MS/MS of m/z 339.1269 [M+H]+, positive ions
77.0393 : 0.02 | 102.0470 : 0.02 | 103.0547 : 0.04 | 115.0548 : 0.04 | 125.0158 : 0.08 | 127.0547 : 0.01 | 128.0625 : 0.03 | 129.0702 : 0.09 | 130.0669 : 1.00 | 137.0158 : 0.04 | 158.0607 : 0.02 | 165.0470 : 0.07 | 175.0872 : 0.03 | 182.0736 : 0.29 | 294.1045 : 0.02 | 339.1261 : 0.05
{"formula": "C20H19ClN2O", "diagnostic_ions": "130.0669 = indolylmethyl (quinolinium), 125.0158 = chlorobenzyl, 77.0393 = phenyl", "smiles": "c1cccc2c(CC(=O)NCC3(c4cccc(Cl)c4)CC3)c[nH]c12", "instrument": "Bruker timsTOF Pro 2", "collision_energy": "stepped 20/40/60 eV", "ccs": "179.6"}
